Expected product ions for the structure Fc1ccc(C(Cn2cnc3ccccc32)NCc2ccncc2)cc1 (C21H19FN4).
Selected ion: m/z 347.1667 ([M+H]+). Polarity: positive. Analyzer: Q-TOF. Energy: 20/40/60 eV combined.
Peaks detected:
strong (>30%): 92.050 [C6H6N+] 119.061 [C7H7N2+] 229.114 [C14H14FN2+]
medium (5-30%): 109.045 [C7H6F+] 136.056 [C8H7FN+] 137.064 [C8H8FN+] 347.167 [C21H20FN4+]
